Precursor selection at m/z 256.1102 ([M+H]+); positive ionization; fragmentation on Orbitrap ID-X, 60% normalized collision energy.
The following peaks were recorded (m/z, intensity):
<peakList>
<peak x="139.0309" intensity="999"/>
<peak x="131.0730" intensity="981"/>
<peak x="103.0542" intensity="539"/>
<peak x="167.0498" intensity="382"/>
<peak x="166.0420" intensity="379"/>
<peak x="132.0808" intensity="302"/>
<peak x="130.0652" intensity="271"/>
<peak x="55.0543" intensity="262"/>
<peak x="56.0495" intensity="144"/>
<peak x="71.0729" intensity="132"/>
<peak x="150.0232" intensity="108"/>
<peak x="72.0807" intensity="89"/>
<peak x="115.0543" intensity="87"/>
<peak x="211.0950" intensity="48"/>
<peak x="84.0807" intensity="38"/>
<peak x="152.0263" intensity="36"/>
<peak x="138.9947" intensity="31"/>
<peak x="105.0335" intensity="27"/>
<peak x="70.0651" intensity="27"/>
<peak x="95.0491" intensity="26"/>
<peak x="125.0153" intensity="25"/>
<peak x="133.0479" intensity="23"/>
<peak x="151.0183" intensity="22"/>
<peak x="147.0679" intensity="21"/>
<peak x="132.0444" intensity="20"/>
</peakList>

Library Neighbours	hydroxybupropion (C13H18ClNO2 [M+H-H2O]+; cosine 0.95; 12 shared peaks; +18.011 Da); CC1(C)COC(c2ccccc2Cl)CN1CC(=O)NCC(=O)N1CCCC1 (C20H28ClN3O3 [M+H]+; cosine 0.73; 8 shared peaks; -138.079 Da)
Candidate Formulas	C13H18ClNO2 (+1.2 ppm), C11H14FN3O3 (+3.9 ppm), C8H19Cl2N5 (+4.6 ppm), C11H17N3O2S (-4.8 ppm); 10 CHNOPSFCl formulas within 5 ppm
Formula	C13H18ClNO2
Precursor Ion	C13H19ClNO2+
Smiles	c1c(Cl)cccc1C1(O)OCC(C)(C)NC1C
Name	Radafaxine
